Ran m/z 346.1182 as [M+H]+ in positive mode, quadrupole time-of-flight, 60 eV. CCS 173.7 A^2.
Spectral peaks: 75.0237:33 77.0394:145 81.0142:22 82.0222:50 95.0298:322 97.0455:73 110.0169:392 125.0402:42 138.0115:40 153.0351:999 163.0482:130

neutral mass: 345.1100
precursor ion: C15H16F4N3O2+
fragments: 163.0482 C6H6F3N2+; 153.0351 C8H6FO2+; 125.0402 C7H6FO+
formula: C15H15F4N3O2
rdbe: 8
groups: amide; methoxy; benzene ring; imidazole; trifluoromethyl; aryl fluoride
smiles: COc1ccc(C(=O)N(C)Cc2nccn2CC(F)(F)F)c(F)c1
